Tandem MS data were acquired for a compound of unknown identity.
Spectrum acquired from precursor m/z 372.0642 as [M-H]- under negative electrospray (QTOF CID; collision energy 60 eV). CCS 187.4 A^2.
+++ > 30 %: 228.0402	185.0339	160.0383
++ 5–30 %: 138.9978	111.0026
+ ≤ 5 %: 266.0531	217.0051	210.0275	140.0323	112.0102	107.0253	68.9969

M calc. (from [M-H]-): 372.0642 + 1.0073 = 373.0715 Da
149 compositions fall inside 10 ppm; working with C15H14F3N3O3S (+1.8 ppm; RDBE 9).
Proposed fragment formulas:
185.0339 C8H4F3N2-, loss of C7H9NO3S
160.0383 C7H5F3N-, loss of C8H8N2O3S
111.0026 C4H3N2S-, loss of C11H10F3NO3
68.9969 CF3-, loss of C14H13N3O3S
Suggested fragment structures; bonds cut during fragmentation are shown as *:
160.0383 *c1ccc(C(F)(F)F)nc1C
111.0026 *Nc1nc(C)c(*)s1
68.9969 *C(F)(F)F
Note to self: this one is CCOC(=O)c1sc(NC(=O)c2ccc(C(F)(F)F)nc2C)nc1C, C15H14F3N3O3S.
